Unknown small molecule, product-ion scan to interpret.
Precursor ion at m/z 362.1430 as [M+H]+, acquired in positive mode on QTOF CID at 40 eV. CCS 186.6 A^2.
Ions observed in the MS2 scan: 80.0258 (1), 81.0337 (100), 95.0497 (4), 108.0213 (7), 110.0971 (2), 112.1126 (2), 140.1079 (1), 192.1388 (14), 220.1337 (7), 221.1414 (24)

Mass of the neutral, [M+H]+ basis: 362.1430 - 1.0073 = 361.1357 Da
Elemental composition C19H23NO4S (+2.6 ppm, RDBE 9), picked from 79 formulas within 10 ppm.
Assign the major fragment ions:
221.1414 C13H19NO2+, loss of C6H5O2S
220.1337 C13H18NO2+, loss of C6H6O2S
192.1388 C12H18NO+, loss of C7H6O3S
108.0213 C6H4O2+, loss of C13H20NO2S
95.0497 C6H7O+, loss of C13H17NO3S
81.0337 C5H5O+, loss of C14H19NO3S
The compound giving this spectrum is 1-{5-[(benzenesulfonyl)methyl]furan-2-carbonyl}azocane, C19H23NO4S, SMILES O=C(c1ccc(CS(=O)(=O)c2ccccc2)o1)N1CCCCCCC1.
